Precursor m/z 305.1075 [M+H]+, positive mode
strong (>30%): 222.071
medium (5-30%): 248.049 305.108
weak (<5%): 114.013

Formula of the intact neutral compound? C14H16N4O2S. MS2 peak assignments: 248.049 C11H10N3O2S+, 222.071 C10H12N3OS+, 114.013 C3H4N3S+. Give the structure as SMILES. C=CCNC(=O)Nc1nnc(Cc2cccc(OC)c2)s1. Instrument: Bruker timsTOF Pro 2. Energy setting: 20 eV. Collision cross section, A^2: 174.6.
